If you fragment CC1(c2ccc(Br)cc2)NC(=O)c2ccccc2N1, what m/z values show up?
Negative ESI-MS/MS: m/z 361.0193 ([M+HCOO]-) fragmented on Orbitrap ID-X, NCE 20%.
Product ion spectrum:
44.9979 54
78.9189 2
159.0565 78
315.0147 100
